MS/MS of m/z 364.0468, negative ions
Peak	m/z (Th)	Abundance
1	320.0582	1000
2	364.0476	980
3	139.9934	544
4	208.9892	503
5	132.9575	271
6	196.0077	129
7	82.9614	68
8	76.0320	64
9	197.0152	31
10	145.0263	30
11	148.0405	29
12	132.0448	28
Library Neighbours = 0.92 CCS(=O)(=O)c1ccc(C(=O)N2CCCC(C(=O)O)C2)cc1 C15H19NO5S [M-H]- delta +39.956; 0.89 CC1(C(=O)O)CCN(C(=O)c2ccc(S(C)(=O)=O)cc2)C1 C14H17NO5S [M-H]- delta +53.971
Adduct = [M-H]-
Candidate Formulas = C15H8ClN9O (+0.1 ppm), C14H14F3NO5S (-1.1 ppm), C11H21ClFNO5S2 (+1.9 ppm); 135 CHNOPSFCl formulas within 10 ppm
Formula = C14H14F3NO5S
Fragments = 320.0582 C13H13F3NO3S-; 196.0077 C8H6NO3S-; 139.9934 C6H4O2S-; 132.9575 CF3O2S-; 76.0320 C6H4-
Smiles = O=C(O)C1CCCN(C(=O)c2ccc(S(=O)(=O)C(F)(F)F)cc2)C1
Instrument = Bruker timsTOF Pro 2
Collision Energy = stepped 20/40/60 eV
Ccs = 177.8
